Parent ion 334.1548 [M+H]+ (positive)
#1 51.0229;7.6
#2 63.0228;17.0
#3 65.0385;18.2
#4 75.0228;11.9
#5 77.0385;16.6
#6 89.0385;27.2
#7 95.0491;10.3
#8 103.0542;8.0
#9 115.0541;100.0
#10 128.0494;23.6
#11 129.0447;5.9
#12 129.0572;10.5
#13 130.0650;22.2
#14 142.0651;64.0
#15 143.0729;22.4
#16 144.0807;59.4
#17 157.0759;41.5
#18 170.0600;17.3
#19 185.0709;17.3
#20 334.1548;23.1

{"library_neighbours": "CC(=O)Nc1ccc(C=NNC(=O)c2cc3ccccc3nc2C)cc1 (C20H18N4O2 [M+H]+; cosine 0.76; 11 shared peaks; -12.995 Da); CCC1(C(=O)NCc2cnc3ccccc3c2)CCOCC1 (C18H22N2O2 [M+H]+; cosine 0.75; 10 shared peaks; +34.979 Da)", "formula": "C20H19N3O2", "precursor_ion": "C20H20N3O2+", "diagnostic_ions": "77.0385 = phenyl", "groups": "amide, benzene ring, pyridine", "smiles": "CCOc1ccccc1C=NNC(=O)c1cc2ccccc2nc1C", "instrument": "Orbitrap ID-X, MSn scans merged into one pseudo-MS2", "collision_energy": "NCE 20/40/45/60 merged"}
